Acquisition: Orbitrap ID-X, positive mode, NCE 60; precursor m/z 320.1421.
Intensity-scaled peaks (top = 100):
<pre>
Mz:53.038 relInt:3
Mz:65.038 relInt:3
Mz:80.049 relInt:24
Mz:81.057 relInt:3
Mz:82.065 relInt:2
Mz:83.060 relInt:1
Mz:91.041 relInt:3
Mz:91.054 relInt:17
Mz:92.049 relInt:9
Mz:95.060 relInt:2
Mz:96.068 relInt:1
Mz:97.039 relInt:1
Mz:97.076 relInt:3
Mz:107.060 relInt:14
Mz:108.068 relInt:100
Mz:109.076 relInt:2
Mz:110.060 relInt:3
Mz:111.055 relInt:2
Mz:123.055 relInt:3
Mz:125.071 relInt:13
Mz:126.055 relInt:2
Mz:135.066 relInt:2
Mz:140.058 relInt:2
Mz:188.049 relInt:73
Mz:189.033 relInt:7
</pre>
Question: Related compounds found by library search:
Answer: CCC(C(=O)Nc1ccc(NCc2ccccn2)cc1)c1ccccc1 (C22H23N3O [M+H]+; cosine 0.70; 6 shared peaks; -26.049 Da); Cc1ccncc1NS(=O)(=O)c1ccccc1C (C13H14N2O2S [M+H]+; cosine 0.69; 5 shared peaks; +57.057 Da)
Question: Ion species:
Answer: [M+H]+
Question: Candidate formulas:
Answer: C13H19F2N3O4 (+1.4 ppm), C16H21N3O2S (-2.0 ppm), C10H24Cl2FN5O (+2.0 ppm), C9H24ClFN5O2P (+2.5 ppm); 22 CHNOPSFCl formulas within 5 ppm
Question: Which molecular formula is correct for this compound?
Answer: C16H21N3O2S
Question: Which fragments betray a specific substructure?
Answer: 91.054 = benzyl/tropylium
Question: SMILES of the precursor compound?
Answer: Cc1cc(S(=O)(=O)NC(C)CCc2ccccc2)cnc1N
